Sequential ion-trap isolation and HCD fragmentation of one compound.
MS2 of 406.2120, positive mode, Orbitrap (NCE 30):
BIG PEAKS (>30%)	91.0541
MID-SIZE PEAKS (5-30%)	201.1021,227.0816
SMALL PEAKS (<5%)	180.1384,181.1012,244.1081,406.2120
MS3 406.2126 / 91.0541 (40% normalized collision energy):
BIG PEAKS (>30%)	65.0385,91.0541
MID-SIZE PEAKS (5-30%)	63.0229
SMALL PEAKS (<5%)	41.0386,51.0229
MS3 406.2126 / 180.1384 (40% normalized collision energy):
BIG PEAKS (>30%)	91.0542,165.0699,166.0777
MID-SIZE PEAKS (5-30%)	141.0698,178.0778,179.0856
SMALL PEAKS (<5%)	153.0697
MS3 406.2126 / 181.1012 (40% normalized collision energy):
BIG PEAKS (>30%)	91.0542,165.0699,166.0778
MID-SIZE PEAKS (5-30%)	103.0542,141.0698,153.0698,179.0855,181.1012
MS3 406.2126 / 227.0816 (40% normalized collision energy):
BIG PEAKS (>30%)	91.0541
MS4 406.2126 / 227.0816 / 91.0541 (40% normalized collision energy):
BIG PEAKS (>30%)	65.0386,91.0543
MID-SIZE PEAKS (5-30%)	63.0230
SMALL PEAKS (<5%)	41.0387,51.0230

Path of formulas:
C24H28N3O3+, minus C17H21N3O3 gives C7H7+
C24H28N3O3+, minus C13H10N2O2 gives C11H18NO+
C24H28N3O3+, minus C11H17NO gives C13H11N2O2+, minus C6H4N2O2 gives C7H7+
Adduct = [M+H]+
Formula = C24H27N3O3
Smiles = CC(C)(COCc1ccccc1)NC(=O)Nc1ccc(=O)n(Cc2ccccc2)c1
